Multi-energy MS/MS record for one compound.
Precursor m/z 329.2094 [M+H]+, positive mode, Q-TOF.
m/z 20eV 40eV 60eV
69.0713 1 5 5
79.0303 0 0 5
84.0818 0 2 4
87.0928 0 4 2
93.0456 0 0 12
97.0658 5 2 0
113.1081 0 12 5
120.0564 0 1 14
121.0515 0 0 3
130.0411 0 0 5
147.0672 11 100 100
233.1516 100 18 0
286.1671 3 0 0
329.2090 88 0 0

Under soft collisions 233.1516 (C11H17N6+) leads; under hard collisions 147.0672 (C7H7N4+) leads.
FORMULA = C17H24N6O
SMILES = N#Cc1nccnc1NCCN1CCN(C(=O)C2CCCC2)CC1
